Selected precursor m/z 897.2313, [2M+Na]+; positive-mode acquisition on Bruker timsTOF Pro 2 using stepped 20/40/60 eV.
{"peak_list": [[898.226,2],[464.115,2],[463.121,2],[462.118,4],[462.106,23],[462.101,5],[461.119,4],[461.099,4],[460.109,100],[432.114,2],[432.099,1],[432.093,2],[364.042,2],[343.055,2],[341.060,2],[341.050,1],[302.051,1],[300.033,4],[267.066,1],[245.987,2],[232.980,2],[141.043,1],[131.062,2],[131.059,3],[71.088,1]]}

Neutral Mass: 437.1189
Precursor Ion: C42H40Cl2N14NaS2+
Fragments: 300.033 C13H12ClN3NaS+
Formula: C21H20ClN7S
Rdbe: 15
Smiles: Clc1ccccc1-c1nnc(SCc2nnnn2-c2ccccc2)n1C1CCCC1
